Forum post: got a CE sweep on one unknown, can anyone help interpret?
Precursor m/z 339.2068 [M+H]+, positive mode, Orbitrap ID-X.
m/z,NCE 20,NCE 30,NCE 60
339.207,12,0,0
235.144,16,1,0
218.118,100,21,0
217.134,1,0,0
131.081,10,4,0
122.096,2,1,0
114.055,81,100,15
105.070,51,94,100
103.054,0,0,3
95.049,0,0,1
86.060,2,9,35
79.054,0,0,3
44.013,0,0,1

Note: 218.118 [C13H16NO2+] is the top peak at low CE, replaced by 105.070 [C8H9+] once the energy is high.
Q: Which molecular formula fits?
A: C21H26N2O2
Q: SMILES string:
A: CC(NC(=O)CCCC(=O)NC(C)c1ccccc1)c1ccccc1
